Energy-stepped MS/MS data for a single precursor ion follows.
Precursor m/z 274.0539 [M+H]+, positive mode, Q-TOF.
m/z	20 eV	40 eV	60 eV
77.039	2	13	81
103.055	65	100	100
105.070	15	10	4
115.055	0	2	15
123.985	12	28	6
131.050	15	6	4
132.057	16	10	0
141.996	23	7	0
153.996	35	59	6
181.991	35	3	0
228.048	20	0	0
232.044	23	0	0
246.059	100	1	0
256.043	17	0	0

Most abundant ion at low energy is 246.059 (C13H12NO2S+); at high energy it is 103.055 (C8H7+).
Fragments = 256.043 C14H10NO2S+, 246.059 C13H12NO2S+, 232.044 C12H10NO2S+, 228.048 C13H10NOS+, 181.991 C7H4NO3S+, 153.996 C6H4NO2S+, 141.996 C5H4NO2S+, 132.057 C9H8O+
Formula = C14H11NO3S
Smiles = O=C(O)c1csc(NC(=O)C2Cc3ccccc32)c1
